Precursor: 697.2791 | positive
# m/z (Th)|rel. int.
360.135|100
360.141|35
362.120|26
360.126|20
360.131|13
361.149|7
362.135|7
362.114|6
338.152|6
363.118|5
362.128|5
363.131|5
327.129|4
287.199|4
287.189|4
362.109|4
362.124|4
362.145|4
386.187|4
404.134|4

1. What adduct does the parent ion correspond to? [2M+Na]+
2. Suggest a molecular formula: C16H23N3O3S
3. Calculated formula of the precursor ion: C32H46N6NaO6S2+
4. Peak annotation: 360.135 C16H23N3NaO3S+
5. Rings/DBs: 7
6. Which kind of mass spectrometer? Bruker timsTOF Pro 2
7. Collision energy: 20 eV
8. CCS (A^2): 253.6
